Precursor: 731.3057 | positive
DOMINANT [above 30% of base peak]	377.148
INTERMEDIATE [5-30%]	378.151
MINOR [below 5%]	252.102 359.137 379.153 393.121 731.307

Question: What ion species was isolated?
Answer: [2M+Na]+
Question: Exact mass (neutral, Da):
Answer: 354.1580
Question: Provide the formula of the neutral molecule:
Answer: C20H22N2O4
Question: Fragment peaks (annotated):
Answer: 377.148 C20H22N2NaO4+
Question: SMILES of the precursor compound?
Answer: CCN(CC(=O)Nc1ccc2c(c1)OCCO2)C(=O)c1cccc(C)c1
Question: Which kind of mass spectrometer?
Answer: Bruker timsTOF Pro 2
Question: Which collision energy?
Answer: 20/40/60 eV combined
Question: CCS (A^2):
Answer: 272.8
